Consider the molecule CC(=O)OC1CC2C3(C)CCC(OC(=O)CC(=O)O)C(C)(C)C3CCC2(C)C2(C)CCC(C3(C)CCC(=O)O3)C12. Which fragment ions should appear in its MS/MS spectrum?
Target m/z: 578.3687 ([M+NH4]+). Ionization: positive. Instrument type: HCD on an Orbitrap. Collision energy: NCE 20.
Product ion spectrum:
95.085 2 C7H11+
109.101 11 C8H13+
159.116 2 C12H15+
187.148 5 C14H19+
189.164 3 C14H21+
191.179 18 C14H23+
201.163 4 C15H21+
207.138 5 C13H19O2+
287.200 4 C19H27O2+
301.216 13 C20H29O2+
397.310 100 C27H41O2+
501.321 3 C30H45O6+
